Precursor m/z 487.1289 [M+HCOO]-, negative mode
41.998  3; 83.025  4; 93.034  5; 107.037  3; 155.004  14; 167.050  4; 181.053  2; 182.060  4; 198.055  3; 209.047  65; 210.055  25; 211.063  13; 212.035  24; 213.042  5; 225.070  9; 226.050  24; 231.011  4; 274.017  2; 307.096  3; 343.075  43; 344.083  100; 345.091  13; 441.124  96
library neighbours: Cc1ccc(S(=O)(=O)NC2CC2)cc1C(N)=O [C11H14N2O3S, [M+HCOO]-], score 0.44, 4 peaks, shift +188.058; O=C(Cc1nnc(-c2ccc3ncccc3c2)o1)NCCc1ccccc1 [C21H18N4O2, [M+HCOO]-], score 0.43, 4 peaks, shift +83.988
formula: C21H22N4O5S
fragments: 441.124 C21H21N4O5S-; 345.091 C17H17N2O4S-; 343.075 C17H15N2O4S-; 225.070 C10H13N2O2S-; 93.034 C6H5O-; 83.025 C3H3N2O-; 41.998 CNO-
diagnostic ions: 41.998 = cyanate
smiles: c1cc(C(=O)Nc2ccc(S(=O)(=O)N(C)C3CC3)cc2)ccc1OCc1noc(C)n1
instrument: Orbitrap ID-X
collision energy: NCE 20/30/60 merged
